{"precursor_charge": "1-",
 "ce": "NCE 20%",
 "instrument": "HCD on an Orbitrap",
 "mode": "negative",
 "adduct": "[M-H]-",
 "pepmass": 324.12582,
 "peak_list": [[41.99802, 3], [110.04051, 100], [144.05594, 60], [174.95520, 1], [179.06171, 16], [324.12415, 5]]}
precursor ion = C17H15FN5O-
fragments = 144.05594 C8H6N3-; 110.04051 C6H5FN-; 41.99802 CNO-
formula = C17H16FN5O
rdbe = 12
smiles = O=C(NCCn1ccc(-c2ccccn2)n1)Nc1ccc(F)cc1
